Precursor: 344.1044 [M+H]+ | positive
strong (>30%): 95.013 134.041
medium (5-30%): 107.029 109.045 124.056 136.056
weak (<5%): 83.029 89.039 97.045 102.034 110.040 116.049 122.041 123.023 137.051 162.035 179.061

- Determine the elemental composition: C17H14FN3O4
- Parent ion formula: C17H15FN3O4+
- MS2 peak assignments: 134.041 C8H5FN+; 109.045 C7H6F+; 95.013 C5H3O2+
- Report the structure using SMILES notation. C(C)(NC(=O)c1ccoc1)C(=O)Nc1cc(-c2ccccc2F)no1
- Which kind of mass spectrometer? Bruker timsTOF Pro 2
- Collision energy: 60 eV
- Collision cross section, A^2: 181.1
